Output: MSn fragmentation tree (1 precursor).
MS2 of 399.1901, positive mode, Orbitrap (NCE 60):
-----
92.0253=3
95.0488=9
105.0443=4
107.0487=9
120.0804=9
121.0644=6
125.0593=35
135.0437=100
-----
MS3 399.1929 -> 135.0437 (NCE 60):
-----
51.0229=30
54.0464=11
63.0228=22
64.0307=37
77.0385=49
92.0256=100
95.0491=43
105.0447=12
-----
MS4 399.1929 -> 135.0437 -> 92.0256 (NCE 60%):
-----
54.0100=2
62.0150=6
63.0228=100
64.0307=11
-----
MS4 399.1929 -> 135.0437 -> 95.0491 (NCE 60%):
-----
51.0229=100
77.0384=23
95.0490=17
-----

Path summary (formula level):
C22H27N2O5+ -(C14H20N2O3)-> C8H7O2+ -(C2H3O)-> C6H4O+
C22H27N2O5+ -(C14H20N2O3)-> C8H7O2+ -(C2O)-> C6H7O+
- What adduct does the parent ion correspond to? [M+H]+
- What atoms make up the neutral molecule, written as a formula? C22H26N2O5
- Proposed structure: COC(=O)C(Cc1ccccc1)NC(=O)CCCNC(=O)c1cccc(OC)c1
